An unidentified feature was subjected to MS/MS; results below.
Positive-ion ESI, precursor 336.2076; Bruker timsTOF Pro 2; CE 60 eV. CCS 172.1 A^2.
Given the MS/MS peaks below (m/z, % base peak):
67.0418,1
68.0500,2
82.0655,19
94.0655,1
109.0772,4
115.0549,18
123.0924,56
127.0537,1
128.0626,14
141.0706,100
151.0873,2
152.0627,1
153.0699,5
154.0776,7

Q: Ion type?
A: [M+H]+
Q: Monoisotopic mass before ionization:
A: 335.1998
Q: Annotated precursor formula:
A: C21H26N3O+
Q: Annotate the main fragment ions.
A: 141.0706 C11H9+, 123.0924 C7H11N2+, 82.0655 C5H8N+
Q: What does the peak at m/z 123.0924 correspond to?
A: C7H11N2+
Q: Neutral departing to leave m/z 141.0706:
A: C10H17N3O
Q: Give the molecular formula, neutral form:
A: C21H25N3O
Q: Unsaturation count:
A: 11
Q: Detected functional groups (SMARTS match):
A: amide; benzene ring; pyrazole
Q: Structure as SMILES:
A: Cc1nn(C)c(C)c1CC(=O)NC(C)Cc1ccc2ccccc2c1
Q: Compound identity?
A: N-[1-(naphthalen-2-yl)propan-2-yl]-2-(1,3,5-trimethyl-1H-pyrazol-4-yl)acetamide
